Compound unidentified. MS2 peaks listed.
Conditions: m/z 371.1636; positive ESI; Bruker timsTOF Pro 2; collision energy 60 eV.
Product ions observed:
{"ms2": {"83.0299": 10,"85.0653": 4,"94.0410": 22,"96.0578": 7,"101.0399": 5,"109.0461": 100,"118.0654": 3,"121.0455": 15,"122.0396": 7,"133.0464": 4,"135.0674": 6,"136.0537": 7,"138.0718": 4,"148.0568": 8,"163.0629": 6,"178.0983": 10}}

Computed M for [M+H]+: 371.1636 - 1.0073 = 370.1563
Taking C18H19FN6O2 from the 83 candidates at 10 ppm (+2.6 ppm error, RDBE 12).
Assigned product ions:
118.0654 C8H8N+, loss of C10H12FN5O2
109.0461 C7H6F+, loss of C11H14N6O2; fluorobenzyl
85.0653 C5H9O+, loss of C13H11FN6O
The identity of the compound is O=C(Nc1cnn(CC2CCCO2)c1)c1cn(Cc2cccc(F)c2)nn1, formula C18H19FN6O2.
